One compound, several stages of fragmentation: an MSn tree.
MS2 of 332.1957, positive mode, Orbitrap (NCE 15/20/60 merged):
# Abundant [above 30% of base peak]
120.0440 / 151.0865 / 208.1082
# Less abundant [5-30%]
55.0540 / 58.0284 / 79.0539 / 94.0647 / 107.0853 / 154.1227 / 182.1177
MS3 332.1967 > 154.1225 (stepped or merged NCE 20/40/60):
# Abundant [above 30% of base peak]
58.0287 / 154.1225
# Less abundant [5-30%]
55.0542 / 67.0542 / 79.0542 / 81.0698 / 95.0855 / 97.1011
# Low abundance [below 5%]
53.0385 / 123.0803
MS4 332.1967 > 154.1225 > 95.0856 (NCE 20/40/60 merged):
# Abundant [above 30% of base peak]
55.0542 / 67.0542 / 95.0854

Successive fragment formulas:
C18H26N3O3+ -(C9H10N2O2)-> C9H16NO+ -(C2H5NO)-> C7H11+
- Identify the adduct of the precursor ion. [M+H]+
- Identify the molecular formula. C18H25N3O3
- Predicted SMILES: CNC(=O)c1ccc(NC(=O)CNC(=O)CCC2CCCC2)cc1
